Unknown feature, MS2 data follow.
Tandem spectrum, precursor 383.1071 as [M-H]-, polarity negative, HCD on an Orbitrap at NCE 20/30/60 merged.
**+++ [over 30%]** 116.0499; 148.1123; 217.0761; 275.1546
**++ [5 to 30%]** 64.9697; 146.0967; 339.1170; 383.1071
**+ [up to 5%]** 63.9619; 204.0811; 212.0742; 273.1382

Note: [M-H]- assumed; M = 383.1071 + 1.0073 = 384.1144 Da.
Candidates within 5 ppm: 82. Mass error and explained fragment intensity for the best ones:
C20H20N2O4S 0.0 ppm, 100%
C11H22FN6O4PS -0.3 ppm, 100%
C10H18F2N8O4S +1.0 ppm, 100%
Tie-break: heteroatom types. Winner C20H20N2O4S (0.0 ppm, RDBE 12); runner-up C10H18F2N8O4S needs more element kinds.
Breaking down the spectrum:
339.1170 C19H19N2O2S-, loss of carbon dioxide (CO2)
212.0742 C10H14NO2S-, loss of C10H5NO2
148.1123 C10H14N-, loss of C10H5NO4S
146.0967 C10H12N-, loss of C10H7NO4S
116.0499 C8H6N-, loss of C12H13NO4S
64.9697 HO2S-, loss of C20H18N2O2
63.9619 O2S-, loss of C20H19N2O2
Cleaved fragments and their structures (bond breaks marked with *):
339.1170 *c1ccccc1N(CCCC)S(=O)(=O)c1cccc2cccnc12
212.0742 *c1ccccc1N(CCCC)S(*)(=O)=O
148.1123 *c1ccccc1N(*)CCCC
146.0967 *c1ccccc1N(*)CCCC
Hence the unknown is CCCCN(c1ccccc1C(=O)O)S(=O)(=O)c1cccc2cccnc12, corresponding to C20H20N2O4S.
